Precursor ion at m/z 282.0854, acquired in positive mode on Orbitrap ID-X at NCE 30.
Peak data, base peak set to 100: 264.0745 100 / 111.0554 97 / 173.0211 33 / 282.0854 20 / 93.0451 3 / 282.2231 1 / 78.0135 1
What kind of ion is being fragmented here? [M+H]+. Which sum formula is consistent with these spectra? C13H10F3N3O. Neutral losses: H2O (water) to 264.0745. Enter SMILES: Nc1ccc(NC(=O)c2ccc(C(F)(F)F)cc2)nc1. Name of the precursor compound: TFAP.
